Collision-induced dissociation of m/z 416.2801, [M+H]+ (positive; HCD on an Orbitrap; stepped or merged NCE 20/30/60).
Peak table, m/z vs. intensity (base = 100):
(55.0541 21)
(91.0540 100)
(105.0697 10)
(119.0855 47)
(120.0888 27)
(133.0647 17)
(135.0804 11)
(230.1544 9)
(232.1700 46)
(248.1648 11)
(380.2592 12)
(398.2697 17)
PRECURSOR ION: C25H38NO4+
FRAGMENTS: 398.2697 C25H36NO3+, 380.2592 C25H34NO2+, 232.1700 C15H22NO+, 135.0804 C9H11O+, 133.0647 C9H9O+, 119.0855 C9H11+, 91.0540 C7H7+, 55.0541 C4H7+
DIAGNOSTIC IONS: 91.0540 = benzyl/tropylium
FORMULA: C25H37NO4
RDBE: 8
CLASS: Benzyl alcohols
GROUPS: phenol, alcohol, secondary amine, benzene ring
SMILES: OCc1cc(C(O)CNCCCCCCOCCCCc2ccccc2)ccc1O
NAME: salmeterol
